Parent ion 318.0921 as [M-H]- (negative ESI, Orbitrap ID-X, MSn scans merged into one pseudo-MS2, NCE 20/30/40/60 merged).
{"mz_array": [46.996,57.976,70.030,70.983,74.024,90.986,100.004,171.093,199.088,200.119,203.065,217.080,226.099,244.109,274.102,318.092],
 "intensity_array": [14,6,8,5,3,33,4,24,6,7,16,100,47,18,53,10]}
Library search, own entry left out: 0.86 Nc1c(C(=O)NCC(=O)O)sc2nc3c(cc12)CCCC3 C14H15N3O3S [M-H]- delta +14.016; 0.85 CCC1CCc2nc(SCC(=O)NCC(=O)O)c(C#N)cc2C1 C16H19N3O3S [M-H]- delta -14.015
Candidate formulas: C7H19ClFN7O2S (+0.1 ppm), C15H17N3O3S (+1.0 ppm), C16H10FN7 (+3.8 ppm); 32 CHNOPSFCl formulas within 5 ppm
Which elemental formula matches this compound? C15H17N3O3S
Calculate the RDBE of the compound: 9
Structural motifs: carboxylic acid; amide; nitrile; thioether; pyridine
What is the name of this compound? ({[(3-cyano-6,7,8,9-tetrahydro-5H-cyclohepta[b]pyridin-2-yl)sulfanyl]acetyl}amino)acetic acid
Canonical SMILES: C1CCCCc2nc(SCC(=O)NCC(=O)O)c(C#N)cc21
